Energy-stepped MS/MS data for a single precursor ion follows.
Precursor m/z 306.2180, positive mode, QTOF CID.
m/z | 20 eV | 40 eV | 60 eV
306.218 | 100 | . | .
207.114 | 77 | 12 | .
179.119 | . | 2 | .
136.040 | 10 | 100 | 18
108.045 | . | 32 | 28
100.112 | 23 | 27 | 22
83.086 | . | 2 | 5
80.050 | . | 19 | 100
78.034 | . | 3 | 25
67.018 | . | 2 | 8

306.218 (C17H28N3O2+) is most intense at low collision energy but is overtaken by 80.050 (C5H6N+) at high collision energy.
Precursor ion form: [M+H]+. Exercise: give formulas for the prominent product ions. 207.114 C11H15N2O2+; 136.040 C7H6NO2+; 108.045 C6H6NO+; 100.112 C6H14N+; 80.050 C5H6N+; 78.034 C5H4N+. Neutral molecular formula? C17H27N3O2. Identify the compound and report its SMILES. CC1CCCN(C(C)(C)CNC(=O)c2ccn(C)c(=O)c2)C1.
